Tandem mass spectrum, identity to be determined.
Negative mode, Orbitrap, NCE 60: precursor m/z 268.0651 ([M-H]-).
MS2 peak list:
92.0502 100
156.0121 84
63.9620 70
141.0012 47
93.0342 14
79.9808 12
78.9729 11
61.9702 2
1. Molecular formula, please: C12H15NO4S
2. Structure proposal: O=C(O)C1(NS(=O)(=O)c2ccccc2)CCCC1
3. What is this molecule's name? 1-[(phenylsulfonyl)amino]cyclopentanecarboxylic acid
